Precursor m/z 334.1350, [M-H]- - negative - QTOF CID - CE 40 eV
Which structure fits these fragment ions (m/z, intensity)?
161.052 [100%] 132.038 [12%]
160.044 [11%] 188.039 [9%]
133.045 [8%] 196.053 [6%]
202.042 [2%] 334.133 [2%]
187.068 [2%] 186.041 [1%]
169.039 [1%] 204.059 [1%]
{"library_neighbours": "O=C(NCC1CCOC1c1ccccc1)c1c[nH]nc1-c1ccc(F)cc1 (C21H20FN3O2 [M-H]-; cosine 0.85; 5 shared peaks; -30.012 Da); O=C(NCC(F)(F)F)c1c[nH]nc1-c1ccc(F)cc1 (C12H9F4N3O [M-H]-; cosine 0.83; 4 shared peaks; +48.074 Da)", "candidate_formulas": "C14H23ClFN3O3 (+3.2 ppm), C20H18FN3O (-3.3 ppm), C11H21N5O7 (-5.4 ppm); 48 CHNOPSFCl formulas within 10 ppm", "formula": "C20H18FN3O", "smiles": "O=C(NC1CC1Cc1ccccc1)c1c[nH]nc1-c1ccc(F)cc1"}
